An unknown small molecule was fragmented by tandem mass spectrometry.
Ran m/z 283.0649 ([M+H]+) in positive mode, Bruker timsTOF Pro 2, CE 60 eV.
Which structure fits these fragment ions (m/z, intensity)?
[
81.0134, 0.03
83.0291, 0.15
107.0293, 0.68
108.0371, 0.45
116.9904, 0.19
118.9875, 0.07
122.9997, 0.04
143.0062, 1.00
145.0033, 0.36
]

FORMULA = C13H12ClFN2O2
SMILES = Cc1cc(C(=O)N(C)Cc2c(F)cccc2Cl)no1
NAME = N-[(2-chloro-6-fluorophenyl)methyl]-N,5-dimethyl-1,2-oxazole-3-carboxamide
